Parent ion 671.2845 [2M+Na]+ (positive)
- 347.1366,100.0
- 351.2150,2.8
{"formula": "C19H20N2O3", "rdbe": "11", "instrument": "Bruker timsTOF Pro 2", "collision_energy": "20 eV", "ccs": "257.4"}
